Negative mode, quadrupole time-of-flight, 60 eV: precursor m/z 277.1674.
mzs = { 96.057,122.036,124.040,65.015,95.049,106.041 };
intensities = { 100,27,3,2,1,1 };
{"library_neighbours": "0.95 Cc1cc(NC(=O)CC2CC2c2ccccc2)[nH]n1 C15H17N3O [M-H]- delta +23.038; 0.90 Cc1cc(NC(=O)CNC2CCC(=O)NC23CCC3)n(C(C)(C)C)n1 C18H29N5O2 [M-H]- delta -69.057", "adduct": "[M-H]-", "candidate_formulas": "C14H22N4O2 (+1.4 ppm), C14H30OS2 (+3.1 ppm), C12H27N2O3P (-4.5 ppm); 7 CHNOPSFCl formulas within 10 ppm", "formula": "C14H22N4O2", "smiles": "Cc1cc(NC(=O)CNC(=O)C2CC2)n(C(C)(C)C)n1"}
